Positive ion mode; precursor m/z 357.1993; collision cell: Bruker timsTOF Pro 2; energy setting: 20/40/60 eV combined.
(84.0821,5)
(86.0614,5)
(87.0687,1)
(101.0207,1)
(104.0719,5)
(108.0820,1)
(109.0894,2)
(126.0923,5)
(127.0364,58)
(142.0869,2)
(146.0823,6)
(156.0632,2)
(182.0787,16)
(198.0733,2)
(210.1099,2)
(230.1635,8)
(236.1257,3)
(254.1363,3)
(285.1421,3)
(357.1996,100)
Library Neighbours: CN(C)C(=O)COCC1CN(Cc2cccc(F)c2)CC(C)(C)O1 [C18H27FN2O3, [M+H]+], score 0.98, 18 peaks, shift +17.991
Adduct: [M+H]+
Formula: C18H26F2N2O3
Precursor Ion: C18H27F2N2O3+
Fragments: 230.1635 C11H22N2O3+; 182.0787 C10H10F2N+; 146.0823 C6H12NO3+; 127.0364 C7H5F2+; 126.0923 C7H12NO+; 104.0719 C4H10NO2+; 86.0614 C4H8NO+; 84.0821 C5H10N+
Smiles: CN(C)C(=O)COCC1CN(Cc2c(F)cccc2F)CC(C)(C)O1
